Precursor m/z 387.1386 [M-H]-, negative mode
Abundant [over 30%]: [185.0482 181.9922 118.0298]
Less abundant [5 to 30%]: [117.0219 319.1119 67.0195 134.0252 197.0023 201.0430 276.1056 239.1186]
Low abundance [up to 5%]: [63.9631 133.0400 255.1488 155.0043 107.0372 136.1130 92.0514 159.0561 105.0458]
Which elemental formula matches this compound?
C20H24N2O4S
Which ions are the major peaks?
319.1119 C16H19N2O3S-, 276.1056 C15H18NO2S-, 197.0023 C7H5N2O3S-, 185.0482 C11H7NO2-, 181.9922 C7H4NO3S-, 118.0298 C7H4NO-, 117.0219 C7H3NO-, 67.0195 C4H3O-
Anyone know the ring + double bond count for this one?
10
Functional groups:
amide, sulfonamide, benzene ring, furan
Output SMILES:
CC(NS(=O)(=O)c1ccc(NC(=O)c2ccco2)cc1)C1CC2CCC1C2
MS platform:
Bruker timsTOF Pro 2
Which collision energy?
60 eV
Collision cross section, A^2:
196.1
